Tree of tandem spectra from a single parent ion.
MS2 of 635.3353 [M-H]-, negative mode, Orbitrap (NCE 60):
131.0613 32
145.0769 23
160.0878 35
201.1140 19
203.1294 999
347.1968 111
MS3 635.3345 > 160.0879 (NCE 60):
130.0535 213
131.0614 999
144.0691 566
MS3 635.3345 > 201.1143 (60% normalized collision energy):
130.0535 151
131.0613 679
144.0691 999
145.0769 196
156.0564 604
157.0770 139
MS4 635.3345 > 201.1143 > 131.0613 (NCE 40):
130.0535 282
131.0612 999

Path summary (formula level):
C38H39N10- -(C29H29N7)-> C9H10N3-
Formula:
C38H40N10
Candidate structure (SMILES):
Cc1ccc2nc(CN(CCN(Cc3nc4ccc(C)cc4[nH]3)Cc3nc4ccc(C)cc4[nH]3)Cc3nc4ccc(C)cc4[nH]3)[nH]c2c1
